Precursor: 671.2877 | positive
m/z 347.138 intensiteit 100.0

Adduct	[2M+Na]+
Formula	C16H21FN2O4
Fragments	347.138 C16H21FN2NaO4+
Instrument	Bruker timsTOF Pro 2
Collision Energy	20/40/60 eV combined
Ccs	246.8
